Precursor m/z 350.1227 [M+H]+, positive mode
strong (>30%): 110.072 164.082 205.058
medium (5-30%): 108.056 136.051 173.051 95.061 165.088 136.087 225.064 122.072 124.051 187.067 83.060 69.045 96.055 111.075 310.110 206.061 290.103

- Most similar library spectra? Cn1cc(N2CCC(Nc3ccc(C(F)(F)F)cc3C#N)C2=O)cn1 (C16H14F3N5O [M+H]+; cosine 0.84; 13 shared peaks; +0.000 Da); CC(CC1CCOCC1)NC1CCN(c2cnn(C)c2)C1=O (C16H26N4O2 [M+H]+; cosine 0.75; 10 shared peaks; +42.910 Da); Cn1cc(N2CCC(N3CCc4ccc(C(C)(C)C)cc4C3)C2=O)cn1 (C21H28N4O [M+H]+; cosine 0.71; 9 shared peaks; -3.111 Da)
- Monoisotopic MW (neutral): 349.1150
- Possible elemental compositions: C18H18ClF2N3 (-0.9 ppm), C16H14F3N5O (+1.1 ppm), C8H21F2N7O2S2 (-3.4 ppm), C19H13F2N5 (+4.4 ppm); 80 CHNOPSFCl formulas within 10 ppm
- Molecular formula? C16H14F3N5O
- Functional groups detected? lactam, aniline nitrogen, nitrile, benzene ring, pyrazole, trifluoromethyl
- Structure, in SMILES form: Cn1cc(N2CCC(Nc3ccc(C(F)(F)F)c(C#N)c3)C2=O)cn1
- Instrument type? Bruker timsTOF Pro 2
- Energy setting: 40 eV
- CCS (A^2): 175.1
